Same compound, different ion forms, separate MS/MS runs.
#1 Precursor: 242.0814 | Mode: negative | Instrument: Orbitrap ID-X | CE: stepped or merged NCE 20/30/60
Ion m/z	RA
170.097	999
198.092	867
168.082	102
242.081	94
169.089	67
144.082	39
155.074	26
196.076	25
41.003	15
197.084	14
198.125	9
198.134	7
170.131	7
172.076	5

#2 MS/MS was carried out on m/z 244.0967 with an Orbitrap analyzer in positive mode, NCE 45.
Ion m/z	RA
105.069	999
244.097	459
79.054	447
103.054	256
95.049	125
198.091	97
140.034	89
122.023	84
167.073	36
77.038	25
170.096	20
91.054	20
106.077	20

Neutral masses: 243.0887 from 242.0814 as [M-H]-; 243.0894 from 244.0967 as [M+H]+.
FORMULA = C14H13NO3
FRAGMENTS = from the [M-H]- precursor, 198.092 C13H12NO-; 170.097 C12H12N-; 169.089 C12H11N-; 168.082 C12H10N-
SMILES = Cc1ccc(-n2cc(C(=O)O)ccc2=O)cc1C
